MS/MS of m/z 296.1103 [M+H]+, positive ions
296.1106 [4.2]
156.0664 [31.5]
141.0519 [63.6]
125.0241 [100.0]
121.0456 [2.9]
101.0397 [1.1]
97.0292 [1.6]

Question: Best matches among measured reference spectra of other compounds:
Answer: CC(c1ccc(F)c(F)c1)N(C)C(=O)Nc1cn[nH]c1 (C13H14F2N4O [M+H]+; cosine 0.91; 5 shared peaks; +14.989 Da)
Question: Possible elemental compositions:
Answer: C10H13N7O4 (+0.4 ppm), C15H15F2NO3 (+3.5 ppm), C10H15F6NO2 (+7.9 ppm), C8H12F3N7O2 (+8.7 ppm), C10H13F4N5O (-8.8 ppm); 31 CHNOPSFCl formulas within 10 ppm
Question: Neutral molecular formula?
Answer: C15H15F2NO3
Question: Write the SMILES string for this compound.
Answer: CC(c1cc(F)ccc1F)N(C)Cc1ccc(C(=O)O)o1
Question: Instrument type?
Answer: Bruker timsTOF Pro 2
Question: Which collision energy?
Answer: 20 eV
Question: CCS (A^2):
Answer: 163.7
